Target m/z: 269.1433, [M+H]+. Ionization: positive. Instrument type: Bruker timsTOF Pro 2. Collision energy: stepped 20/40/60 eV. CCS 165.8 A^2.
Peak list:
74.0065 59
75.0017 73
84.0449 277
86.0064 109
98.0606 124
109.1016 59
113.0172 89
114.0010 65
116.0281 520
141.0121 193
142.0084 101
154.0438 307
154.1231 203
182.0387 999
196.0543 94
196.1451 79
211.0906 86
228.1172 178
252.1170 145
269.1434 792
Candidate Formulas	C12H20N4OS (+0.9 ppm), C17H17FN2 (-5.8 ppm), C11H24O5S (+5.9 ppm), C13H21N2O2P (+7.3 ppm); 16 CHNOPSFCl formulas within 10 ppm
Formula	C12H20N4OS
Smiles	Cc1nsc(NC2CCC(=O)NC2C(C)(C)C)n1
